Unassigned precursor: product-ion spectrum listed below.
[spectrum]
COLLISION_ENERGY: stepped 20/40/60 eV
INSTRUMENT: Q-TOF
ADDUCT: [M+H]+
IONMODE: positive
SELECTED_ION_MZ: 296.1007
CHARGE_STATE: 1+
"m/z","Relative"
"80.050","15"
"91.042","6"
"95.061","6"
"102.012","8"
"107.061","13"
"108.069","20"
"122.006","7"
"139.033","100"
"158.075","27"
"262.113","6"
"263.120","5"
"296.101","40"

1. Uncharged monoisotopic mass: 295.0925
2. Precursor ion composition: C12H18N5S2+
3. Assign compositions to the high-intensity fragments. 158.075 C6H12N3S+; 139.033 C6H7N2S+; 108.069 C6H8N2+
4. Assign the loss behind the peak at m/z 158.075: C6H6N2S
5. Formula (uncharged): C12H17N5S2
6. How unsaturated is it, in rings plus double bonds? 7
7. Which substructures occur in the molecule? thioether; pyridine
8. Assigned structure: CC(C)CNc1nnc(SCc2cccc(N)n2)s1
